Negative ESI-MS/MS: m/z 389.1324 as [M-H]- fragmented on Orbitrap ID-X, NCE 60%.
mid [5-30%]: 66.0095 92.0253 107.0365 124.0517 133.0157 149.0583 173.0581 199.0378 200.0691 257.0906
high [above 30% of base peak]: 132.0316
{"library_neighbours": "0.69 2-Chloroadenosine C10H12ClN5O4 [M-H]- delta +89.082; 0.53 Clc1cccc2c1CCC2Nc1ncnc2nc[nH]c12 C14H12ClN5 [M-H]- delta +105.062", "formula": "C15H18N8O5", "fragments": "257.0906 C10H9N8O-, 200.0691 C8H6N7-, 132.0316 C5H2N5-", "rdbe": "11", "smiles": "CNC(=O)c1cnn(-c2nc(N)c3ncn(C4OC(CO)C(O)C4O)c3n2)c1", "name": "Regadenoson"}
